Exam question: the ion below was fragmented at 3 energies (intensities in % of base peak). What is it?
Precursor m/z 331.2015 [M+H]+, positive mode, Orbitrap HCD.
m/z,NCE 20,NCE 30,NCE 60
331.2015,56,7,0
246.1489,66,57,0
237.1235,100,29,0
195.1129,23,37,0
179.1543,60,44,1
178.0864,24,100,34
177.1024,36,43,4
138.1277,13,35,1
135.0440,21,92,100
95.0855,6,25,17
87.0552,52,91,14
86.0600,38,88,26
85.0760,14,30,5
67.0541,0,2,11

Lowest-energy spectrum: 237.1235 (C12H17N2O3+) on top. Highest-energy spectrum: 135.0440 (C8H7O2+) on top.
1. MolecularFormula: C19H26N2O3
2. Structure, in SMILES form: CC(=O)N1CCN(C(=O)c2occ3c2CCC3)CC12CCCCC2
